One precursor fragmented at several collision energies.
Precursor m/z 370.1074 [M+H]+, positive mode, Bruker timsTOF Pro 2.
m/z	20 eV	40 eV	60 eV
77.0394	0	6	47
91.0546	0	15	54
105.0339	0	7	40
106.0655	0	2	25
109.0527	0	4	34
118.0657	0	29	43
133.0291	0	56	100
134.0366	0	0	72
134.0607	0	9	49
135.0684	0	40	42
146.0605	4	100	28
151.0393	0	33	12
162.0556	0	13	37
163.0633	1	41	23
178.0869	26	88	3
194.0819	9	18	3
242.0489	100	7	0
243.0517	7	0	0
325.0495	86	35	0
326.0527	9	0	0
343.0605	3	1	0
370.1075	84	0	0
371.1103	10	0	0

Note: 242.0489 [C10H12NO4S+] is the top peak at low CE, replaced by 133.0291 [C8H5O2+] once the energy is high.
Candidate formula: C15H19N3O6S
Compound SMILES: N(C1CC(=O)N(C)C1=O)S(=O)(=O)c1ccc(OC)c(C(=O)N(C)C)c1
